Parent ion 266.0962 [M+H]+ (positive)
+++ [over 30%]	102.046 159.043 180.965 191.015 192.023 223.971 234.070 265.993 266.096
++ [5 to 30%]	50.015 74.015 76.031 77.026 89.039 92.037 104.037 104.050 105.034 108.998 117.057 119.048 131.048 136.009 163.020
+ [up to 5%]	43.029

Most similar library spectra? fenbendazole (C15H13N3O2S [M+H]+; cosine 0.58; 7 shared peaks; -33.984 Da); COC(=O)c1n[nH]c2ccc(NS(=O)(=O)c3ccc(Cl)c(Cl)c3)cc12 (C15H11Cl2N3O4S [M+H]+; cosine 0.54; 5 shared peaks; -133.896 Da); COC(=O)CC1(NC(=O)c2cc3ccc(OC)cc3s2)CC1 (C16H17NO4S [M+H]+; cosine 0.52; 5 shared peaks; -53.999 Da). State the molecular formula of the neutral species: C12H15N3O2S. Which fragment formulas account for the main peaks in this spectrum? 234.070 C11H12N3OS+, 192.023 C8H6N3OS+, 163.020 C7H5N3S+, 159.043 C8H5N3O+, 131.048 C7H5N3+. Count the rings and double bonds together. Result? 7. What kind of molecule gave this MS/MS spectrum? Organoheterocyclic compounds > Benzimidazoles > 2-benzimidazolylcarbamic acid esters. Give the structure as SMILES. CCCSc1ccc2nc(NC(=O)OC)[nH]c2c1. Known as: albendazole. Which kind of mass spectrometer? Orbitrap ID-X, MSn scans merged into one pseudo-MS2. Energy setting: stepped or merged NCE 20/40/45/60.
